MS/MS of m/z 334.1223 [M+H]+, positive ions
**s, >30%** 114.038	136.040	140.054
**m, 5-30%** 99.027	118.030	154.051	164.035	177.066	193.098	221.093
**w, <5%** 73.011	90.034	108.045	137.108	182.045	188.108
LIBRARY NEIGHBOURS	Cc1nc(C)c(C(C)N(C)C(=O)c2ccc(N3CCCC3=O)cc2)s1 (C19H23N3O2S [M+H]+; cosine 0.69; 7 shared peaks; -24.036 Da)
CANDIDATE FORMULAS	C16H19N3O3S (+0.9 ppm), C10H25Cl2N5OS (-2.0 ppm), C9H13F6N7 (+4.1 ppm), C14H16FN7S (-6.5 ppm), C9H19F3N5O3P (-8.2 ppm); 65 CHNOPSFCl formulas within 10 ppm
FORMULA	C16H19N3O3S
FRAGMENTS	221.093 C11H13N2O3+; 164.035 C8H6NO3+; 140.054 C7H10NS+; 136.040 C7H6NO2+; 114.038 C5H8NS+
SMILES	c1cc(C(=O)O)c(C)nc1C(=O)N(C)C(C)c1sc(C)nc1C
INSTRUMENT	Bruker timsTOF Pro 2
COLLISION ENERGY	40 eV
CCS	182.3
